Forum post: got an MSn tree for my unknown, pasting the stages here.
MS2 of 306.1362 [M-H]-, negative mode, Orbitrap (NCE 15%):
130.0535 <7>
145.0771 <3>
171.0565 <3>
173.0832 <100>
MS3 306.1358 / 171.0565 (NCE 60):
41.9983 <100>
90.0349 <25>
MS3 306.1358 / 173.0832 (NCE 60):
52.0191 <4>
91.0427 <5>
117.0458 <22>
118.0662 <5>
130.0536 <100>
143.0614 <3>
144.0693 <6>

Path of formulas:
C17H16N5O-, minus C8H7NO gives C9H9N4-
Q: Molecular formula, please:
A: C17H17N5O
Q: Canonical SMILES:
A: Cc1cn(-c2ccc(NC(=O)Nc3ccccc3C)cc2)nn1
Q: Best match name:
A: DDX3-IN-1
